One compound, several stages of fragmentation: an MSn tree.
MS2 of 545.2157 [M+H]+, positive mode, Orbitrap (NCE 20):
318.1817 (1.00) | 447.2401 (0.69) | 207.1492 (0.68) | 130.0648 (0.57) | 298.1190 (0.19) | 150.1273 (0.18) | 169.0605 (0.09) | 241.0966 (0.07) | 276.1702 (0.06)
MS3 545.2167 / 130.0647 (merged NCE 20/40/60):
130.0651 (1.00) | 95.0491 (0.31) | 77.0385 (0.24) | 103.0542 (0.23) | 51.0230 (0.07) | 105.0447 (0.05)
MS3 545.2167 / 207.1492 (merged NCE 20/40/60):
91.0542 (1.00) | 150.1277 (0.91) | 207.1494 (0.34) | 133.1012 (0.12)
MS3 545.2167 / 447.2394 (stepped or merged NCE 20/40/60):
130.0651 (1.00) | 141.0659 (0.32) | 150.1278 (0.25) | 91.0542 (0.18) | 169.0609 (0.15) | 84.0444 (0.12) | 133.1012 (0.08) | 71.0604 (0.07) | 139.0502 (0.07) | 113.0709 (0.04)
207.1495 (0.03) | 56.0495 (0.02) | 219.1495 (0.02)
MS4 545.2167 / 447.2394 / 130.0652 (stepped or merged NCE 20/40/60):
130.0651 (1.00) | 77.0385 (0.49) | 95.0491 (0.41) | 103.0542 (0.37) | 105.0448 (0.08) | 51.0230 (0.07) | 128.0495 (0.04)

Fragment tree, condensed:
C26H34N4O7P+, minus C17H26N3O7P gives C9H8N+
C26H34N4O7P+, minus C14H15N2O6P gives C12H19N2O+
C26H34N4O7P+, minus H3O4P gives C26H31N4O3+, minus C17H23N3O3 gives C9H8N+
FORMULA: C26H33N4O7P
NAME: BRCA1-IN-2
SMILES: O=C(CNC(=O)C(COP(=O)(O)O)NC(=O)CCc1c[nH]c2ccccc12)NCCCCc1ccccc1
